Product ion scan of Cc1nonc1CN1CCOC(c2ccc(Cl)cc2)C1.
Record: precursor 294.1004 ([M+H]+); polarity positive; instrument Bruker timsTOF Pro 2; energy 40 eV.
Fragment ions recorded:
major (above 30% of base peak): m/z 131.0734 [C9H9N+] / 166.0424 [C9H9ClN+]
moderate (5-30%): m/z 130.0657 [C9H8N+] / 139.0317 [C8H8Cl+] / 153.0346 / 164.0271 [C9H7ClN+] / 174.0922 [C11H12NO+] / 175.0991 / 197.0613 / 210.0688 [C11H13ClNO+]
minor (below 5%): m/z 103.0548 [C8H7+] / 125.0157 [C7H6Cl+] / 144.0815 [C10H10N+] / 154.0424 [C8H9ClN+] / 192.0578 [C11H11ClN+] / 193.0543 / 237.0795
CCS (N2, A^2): 172.1
